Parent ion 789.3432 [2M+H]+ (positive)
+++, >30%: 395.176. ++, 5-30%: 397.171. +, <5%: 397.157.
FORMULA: C18H26N4O4S
INSTRUMENT: Bruker timsTOF Pro 2
COLLISION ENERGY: 20 eV
CCS: 274.5
